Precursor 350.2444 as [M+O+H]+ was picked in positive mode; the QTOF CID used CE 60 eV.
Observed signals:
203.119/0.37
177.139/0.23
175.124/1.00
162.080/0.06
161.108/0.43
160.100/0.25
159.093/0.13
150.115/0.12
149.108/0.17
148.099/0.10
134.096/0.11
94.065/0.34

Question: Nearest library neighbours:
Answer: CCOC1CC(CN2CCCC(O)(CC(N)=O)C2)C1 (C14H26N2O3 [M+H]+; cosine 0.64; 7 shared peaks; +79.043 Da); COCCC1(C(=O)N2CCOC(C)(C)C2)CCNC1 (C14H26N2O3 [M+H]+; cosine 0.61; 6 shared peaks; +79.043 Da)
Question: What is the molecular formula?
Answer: C19H31N3O2
Question: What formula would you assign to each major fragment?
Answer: 203.119 C12H15N2O+, 175.124 C11H15N2+, 161.108 C10H13N2+
Question: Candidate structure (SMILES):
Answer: c1(C(C)CC)nc(C)c(CC(=O)N2CCCC(C)(O)CC2)c(C)n1
